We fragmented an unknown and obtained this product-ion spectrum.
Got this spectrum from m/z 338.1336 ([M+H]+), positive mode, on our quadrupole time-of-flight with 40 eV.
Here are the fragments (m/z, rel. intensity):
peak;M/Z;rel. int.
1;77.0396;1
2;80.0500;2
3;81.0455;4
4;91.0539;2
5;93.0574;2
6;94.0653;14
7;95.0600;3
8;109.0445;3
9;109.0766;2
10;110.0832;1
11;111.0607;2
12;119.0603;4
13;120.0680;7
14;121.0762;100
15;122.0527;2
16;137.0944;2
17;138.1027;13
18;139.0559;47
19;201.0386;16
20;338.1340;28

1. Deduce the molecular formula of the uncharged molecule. C16H20FN3O2S
2. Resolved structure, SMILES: CC(NC1CCc2[nH]ncc2C1)c1ccc(S(C)(=O)=O)c(F)c1
3. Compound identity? N-[1-(3-fluoro-4-methanesulfonylphenyl)ethyl]-4,5,6,7-tetrahydro-1H-indazol-5-amine
